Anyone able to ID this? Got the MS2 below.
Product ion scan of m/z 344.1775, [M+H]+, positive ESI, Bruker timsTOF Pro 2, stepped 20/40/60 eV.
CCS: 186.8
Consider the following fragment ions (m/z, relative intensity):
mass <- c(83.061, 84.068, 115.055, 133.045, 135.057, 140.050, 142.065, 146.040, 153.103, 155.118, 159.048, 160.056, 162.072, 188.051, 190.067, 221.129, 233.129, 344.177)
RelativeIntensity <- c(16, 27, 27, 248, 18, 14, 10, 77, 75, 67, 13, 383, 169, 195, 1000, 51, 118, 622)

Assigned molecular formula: C19H22FN3O2. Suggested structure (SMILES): Cc1nc2cc(F)ccc2cc1C(=O)N1CCN(C2CCOC2)CC1. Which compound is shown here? 7-fluoro-2-methyl-3-[4-(oxolan-3-yl)piperazine-1-carbonyl]quinoline.
